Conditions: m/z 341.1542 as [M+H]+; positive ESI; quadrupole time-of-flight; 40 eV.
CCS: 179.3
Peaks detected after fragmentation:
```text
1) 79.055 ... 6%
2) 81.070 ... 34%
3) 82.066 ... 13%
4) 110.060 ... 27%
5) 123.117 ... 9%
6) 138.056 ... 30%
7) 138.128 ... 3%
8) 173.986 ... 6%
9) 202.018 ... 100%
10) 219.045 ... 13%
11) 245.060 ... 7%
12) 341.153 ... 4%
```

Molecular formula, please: C16H24N2O4S
What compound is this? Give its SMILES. c1(S(=O)(=O)N(C)C)ccc(C(=O)N2C(C)CC3CCCCC32)o1
